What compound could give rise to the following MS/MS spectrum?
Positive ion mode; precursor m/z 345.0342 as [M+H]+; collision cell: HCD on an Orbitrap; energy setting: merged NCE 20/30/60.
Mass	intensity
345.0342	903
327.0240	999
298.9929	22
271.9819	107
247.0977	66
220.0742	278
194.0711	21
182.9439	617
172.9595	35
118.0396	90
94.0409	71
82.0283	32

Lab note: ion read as [M+H]+, so M = 345.0342 - 1.0073 = 344.0269 Da.
Elemental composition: C15H13BrN4O, -1.0 ppm, RDBE 11.
Given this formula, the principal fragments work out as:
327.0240 C15H12BrN4+, loss of water (H2O)
247.0977 C15H11N4+, loss of BrH3O
220.0742 C13H8N4+, loss of C2H6BrO
182.9439 C7H4BrO+, loss of C8H10N4
118.0396 C6H4N3+, loss of C9H10BrNO
Product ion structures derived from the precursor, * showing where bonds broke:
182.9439 *C(=O)c1ccccc1Br
118.0396 *c1nc2c(*)cccn2n1
The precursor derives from 2-BROMO-N-{2-ETHYL-[1,2,4]TRIAZOLO[1,5-A]PYRIDIN-8-YL}BENZAMIDE (C15H13BrN4O), SMILES c1(C(=O)Nc2cccn3nc(CC)nc23)ccccc1Br.
